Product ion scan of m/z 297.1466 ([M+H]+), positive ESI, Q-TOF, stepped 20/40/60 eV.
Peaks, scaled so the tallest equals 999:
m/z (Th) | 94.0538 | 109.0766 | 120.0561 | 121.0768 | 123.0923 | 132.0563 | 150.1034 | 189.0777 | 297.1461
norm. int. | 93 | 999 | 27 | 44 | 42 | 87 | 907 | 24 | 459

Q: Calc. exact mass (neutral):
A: 296.1386
Q: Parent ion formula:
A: C15H17N6O+
Q: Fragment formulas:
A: 150.1034 C8H12N3+; 132.0563 C7H6N3+; 123.0923 C7H11N2+; 121.0768 C7H9N2+; 109.0766 C6H9N2+; 94.0538 C5H6N2+
Q: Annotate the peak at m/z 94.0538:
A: C5H6N2+
Q: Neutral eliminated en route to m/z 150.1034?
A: C7H5N3O
Q: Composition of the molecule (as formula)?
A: C15H16N6O
Q: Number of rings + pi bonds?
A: 11
Q: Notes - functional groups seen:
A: tertiary amine, pyridine, imidazole
Q: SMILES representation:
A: c1(-c2noc(CN3CCc4c(ncn4C)C3)n2)cccnc1
